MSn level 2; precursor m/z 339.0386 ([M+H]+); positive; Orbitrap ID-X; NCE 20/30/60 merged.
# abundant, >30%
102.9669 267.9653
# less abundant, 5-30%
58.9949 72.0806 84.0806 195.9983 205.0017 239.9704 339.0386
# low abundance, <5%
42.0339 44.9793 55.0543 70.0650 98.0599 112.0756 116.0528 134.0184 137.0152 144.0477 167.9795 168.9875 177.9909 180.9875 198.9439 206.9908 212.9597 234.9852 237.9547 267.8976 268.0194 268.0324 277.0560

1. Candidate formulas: C15H15ClN2OS2 (-0.3 ppm), C15H6F4N2O3 (-0.4 ppm), C10H12F2N4O3S2 (-1.7 ppm), C15H7ClN6O2 (-1.7 ppm), C9H12Cl2F4N4O (-3.3 ppm); 65 CHNOPSFCl formulas within 5 ppm
2. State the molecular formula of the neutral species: C15H15ClN2OS2
3. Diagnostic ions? 70.0650 = pyrrolinium (proline/pyrrolidine immonium)
4. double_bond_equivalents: 9
5. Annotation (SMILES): O=C(CSc1nc(-c2ccc(Cl)cc2)cs1)N1CCCC1
6. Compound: 2-[4-(4-Chloro-phenyl)-thiazol-2-ylsulfanyl]-1-(pyrrolidin-1-yl)-ethanone
